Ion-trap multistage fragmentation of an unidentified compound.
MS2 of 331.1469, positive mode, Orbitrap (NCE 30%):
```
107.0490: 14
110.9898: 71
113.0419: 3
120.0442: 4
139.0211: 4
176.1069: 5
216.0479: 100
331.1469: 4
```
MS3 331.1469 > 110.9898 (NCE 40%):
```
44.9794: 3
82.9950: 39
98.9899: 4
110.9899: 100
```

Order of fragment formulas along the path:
C18H23N2O2S+ -(C13H20N2O)-> C5H3OS+
1. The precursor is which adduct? [M+H]+
2. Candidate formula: C18H22N2O2S
3. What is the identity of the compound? N-{4-[(2,6-dimethylmorpholin-4-yl)methyl]phenyl}thiophene-2-carboxamide
4. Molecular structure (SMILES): CC1CN(Cc2ccc(NC(=O)c3cccs3)cc2)CC(C)O1
